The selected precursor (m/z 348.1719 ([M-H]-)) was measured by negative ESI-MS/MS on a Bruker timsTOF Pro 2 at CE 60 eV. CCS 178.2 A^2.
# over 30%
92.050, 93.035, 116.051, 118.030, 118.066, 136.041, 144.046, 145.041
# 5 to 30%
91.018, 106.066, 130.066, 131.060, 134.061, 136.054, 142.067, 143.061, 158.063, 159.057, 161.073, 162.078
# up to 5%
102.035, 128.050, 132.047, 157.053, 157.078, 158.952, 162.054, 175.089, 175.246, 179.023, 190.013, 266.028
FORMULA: C21H23N3O2
FRAGMENTS: 158.063 C10H8NO-, 145.041 C8H5N2O-, 144.046 C9H6NO-, 142.067 C10H8N-, 118.066 C8H8N-, 118.030 C7H4NO-, 116.051 C8H6N-, 92.050 C6H6N-
SMILES: c1cccc(C(=O)NCCc2c[nH]c3ccccc23)c1N1CCOCC1
